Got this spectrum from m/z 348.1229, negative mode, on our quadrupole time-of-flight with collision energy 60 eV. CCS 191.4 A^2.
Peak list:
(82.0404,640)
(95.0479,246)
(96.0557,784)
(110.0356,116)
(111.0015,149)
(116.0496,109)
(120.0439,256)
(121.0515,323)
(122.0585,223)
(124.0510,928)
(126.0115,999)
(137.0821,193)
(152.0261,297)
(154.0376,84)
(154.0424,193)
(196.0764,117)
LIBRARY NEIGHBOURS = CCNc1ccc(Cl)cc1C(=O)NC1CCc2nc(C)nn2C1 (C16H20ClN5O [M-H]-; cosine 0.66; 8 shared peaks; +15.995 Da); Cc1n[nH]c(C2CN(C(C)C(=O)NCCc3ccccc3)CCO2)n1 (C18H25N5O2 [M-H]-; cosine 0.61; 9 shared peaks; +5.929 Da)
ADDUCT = [M-H]-
CANDIDATE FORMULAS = C16H20ClN5O2 (-1.1 ppm), C13H20FN3O7 (+4.7 ppm), C15H25Cl2N3O2 (-6.3 ppm); 70 CHNOPSFCl formulas within 10 ppm
FORMULA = C16H20ClN5O2
GROUPS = amide; aniline nitrogen; benzene ring; morpholine; aryl chloride
NAME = 4-chloro-N-ethyl-2-[2-(3-methyl-1H-1,2,4-triazol-5-yl)morpholine-4-carbonyl]aniline
SMILES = CCNc1ccc(Cl)cc1C(=O)N1CCOC(c2nc(C)n[nH]2)C1
